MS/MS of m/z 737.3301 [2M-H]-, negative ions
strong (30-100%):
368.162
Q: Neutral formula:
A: C20H23N3O4
Q: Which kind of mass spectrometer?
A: Bruker timsTOF Pro 2
Q: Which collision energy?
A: 20 eV
Q: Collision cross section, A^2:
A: 283.2
